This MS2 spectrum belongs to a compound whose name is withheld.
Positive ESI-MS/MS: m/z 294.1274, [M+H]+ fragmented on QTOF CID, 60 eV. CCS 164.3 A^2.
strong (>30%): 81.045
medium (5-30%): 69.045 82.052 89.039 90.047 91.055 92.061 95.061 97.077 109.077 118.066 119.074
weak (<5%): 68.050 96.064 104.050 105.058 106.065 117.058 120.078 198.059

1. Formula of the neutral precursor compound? C14H19N3O2S
2. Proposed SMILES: CCn1nccc1CNc1ccc(C)c(S(C)(=O)=O)c1
